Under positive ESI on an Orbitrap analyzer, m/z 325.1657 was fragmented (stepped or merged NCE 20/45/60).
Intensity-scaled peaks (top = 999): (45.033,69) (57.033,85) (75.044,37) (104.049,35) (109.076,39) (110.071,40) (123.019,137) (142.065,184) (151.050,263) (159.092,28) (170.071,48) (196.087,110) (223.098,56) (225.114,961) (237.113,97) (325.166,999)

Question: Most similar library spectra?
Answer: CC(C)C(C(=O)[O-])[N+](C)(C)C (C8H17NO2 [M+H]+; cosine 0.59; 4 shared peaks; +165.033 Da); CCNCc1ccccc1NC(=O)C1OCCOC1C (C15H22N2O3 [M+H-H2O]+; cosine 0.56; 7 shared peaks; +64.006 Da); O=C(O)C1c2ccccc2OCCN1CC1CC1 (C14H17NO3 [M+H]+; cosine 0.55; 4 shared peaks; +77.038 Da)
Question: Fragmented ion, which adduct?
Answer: [M+H]+
Question: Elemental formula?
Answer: C18H20N4O2
Question: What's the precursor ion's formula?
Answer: C18H21N4O2+
Question: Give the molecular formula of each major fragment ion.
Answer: 237.113 C14H13N4+, 225.114 C13H13N4+, 223.098 C13H11N4+, 196.087 C12H10N3+, 170.071 C10H8N3+, 75.044 C3H7O2+, 57.033 C3H5O+, 45.033 C2H5O+
Question: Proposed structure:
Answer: CN(CC1COCCO1)c1cc(-c2ccccc2)nc2ccnn12
